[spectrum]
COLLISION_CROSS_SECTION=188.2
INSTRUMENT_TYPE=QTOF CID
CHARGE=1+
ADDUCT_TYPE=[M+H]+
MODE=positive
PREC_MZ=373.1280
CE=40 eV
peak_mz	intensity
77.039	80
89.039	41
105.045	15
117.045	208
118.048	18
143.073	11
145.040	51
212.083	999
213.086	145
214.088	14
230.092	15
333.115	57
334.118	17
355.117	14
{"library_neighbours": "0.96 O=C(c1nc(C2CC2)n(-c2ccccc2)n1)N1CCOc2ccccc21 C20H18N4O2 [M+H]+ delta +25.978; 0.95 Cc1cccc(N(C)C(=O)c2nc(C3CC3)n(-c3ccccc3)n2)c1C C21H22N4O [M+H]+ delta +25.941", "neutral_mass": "372.1198", "candidate_formulas": "C19H15F3N4O (+2.5 ppm), C14H16N10OS (-5.9 ppm), C12H22ClF5N2O3 (-8.6 ppm), C11H22ClF5N4S (+9.0 ppm), C20H21ClN2O3 (-9.0 ppm); 118 CHNOPSFCl formulas within 10 ppm", "formula": "C19H15F3N4O", "fragments": "333.115 C19H14FN4O+, 212.083 C12H10N3O+, 77.039 C6H5+", "smiles": "O=C(Nc1ccccc1C(F)(F)F)c1nc(C2CC2)n(-c2ccccc2)n1"}
